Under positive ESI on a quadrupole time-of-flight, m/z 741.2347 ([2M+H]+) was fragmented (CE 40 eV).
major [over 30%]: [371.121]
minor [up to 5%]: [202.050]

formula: C20H16F2N2O3
fragments: 371.121 C20H17F2N2O3+
name: 1-[4-(6,8-difluoro-1,2,3,4-tetrahydroquinoline-1-carbonyl)phenyl]pyrrolidine-2,5-dione
smiles: O=C(c1ccc(N2C(=O)CCC2=O)cc1)N1CCCc2cc(F)cc(F)c21
